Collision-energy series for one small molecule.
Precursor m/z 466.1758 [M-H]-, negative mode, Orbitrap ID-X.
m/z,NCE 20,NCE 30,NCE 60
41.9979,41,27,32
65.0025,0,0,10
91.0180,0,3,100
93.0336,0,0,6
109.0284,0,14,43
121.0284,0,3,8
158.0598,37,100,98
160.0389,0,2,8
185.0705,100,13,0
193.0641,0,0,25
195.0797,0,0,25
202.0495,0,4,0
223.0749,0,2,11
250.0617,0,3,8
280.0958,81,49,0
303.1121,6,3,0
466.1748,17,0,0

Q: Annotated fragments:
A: 280.0958 C17H14NO3-; 185.0705 C11H9N2O-; 158.0598 C10H8NO-; 41.9979 CNO-
Q: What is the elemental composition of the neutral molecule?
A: C28H25N3O4
Q: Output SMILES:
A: CN1C(=O)c2ccccc2C(C(=O)NCCc2c[nH]c3ccccc23)C1c1ccc2c(c1)OCO2
